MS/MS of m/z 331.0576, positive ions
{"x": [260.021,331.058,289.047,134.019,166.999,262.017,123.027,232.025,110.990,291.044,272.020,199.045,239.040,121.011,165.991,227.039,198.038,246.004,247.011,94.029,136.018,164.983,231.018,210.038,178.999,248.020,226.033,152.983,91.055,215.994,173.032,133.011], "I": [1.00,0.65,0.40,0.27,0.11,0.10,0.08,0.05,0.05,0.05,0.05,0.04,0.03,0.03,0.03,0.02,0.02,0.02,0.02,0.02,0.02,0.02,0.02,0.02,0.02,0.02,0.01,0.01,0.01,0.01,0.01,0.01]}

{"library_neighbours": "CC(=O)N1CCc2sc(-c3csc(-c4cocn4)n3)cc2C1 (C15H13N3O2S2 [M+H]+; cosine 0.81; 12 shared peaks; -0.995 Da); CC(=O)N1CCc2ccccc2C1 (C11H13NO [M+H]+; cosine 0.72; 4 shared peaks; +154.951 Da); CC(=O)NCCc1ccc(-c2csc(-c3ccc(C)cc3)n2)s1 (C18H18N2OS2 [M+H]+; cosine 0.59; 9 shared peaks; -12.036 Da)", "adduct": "[M+H]+", "neutral_mass": "330.0497", "formula": "C16H14N2O2S2", "fragments": "289.047 C14H13N2OS2+; 260.021 C13H10NOS2+; 123.027 C7H7S+", "smiles": "CC(=O)N1CCc2sc(-c3csc(-c4ccco4)n3)cc2C1", "name": "1-{2-[2-(furan-2-yl)-1,3-thiazol-4-yl]-4H,5H,6H,7H-thieno[3,2-c]pyridin-5-yl}ethan-1-one", "instrument": "Bruker timsTOF Pro 2", "collision_energy": "20/40/60 eV combined", "ccs": "179.8"}
